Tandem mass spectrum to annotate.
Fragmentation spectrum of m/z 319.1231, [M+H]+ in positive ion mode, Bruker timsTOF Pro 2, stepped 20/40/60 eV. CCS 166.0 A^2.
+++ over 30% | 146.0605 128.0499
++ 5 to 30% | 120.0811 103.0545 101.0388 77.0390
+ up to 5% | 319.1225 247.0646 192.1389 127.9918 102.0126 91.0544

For [M+H]+ the neutral molecule weighs 319.1231 - 1.0073 = 318.1158.
Candidate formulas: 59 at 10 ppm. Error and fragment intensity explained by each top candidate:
C13H12F2N8 +1.6 ppm, 95%
C10H13F3N8O -1.9 ppm, 95%
C15H18N4O2S +2.4 ppm, 100%
C20H15FN2O -3.2 ppm, 95%
m/z 192.1389 cannot arise from C13H12F2N8, but from C15H18N4O2S it is readily C12H18NO+.
C15H18N4O2S is favoured by the fragmentation data (+2.4 ppm; RDBE 9).
MS2 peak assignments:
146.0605 C9H8NO+, loss of C6H11N3OS
128.0499 C9H6N+, loss of C6H13N3O2S
120.0811 C8H10N+, loss of C7H9N3O2S
103.0545 C8H7+, loss of C7H12N4O2S
101.0388 C8H5+, loss of C7H14N4O2S
Annotation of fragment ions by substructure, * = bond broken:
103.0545 *CC(*)c1ccccc1
101.0388 *CC(*)c1ccccc1
Everything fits CC1(C)COC(c2ccccc2)CN1C(=O)Nc1nncs1, a C15H18N4O2S molecule.
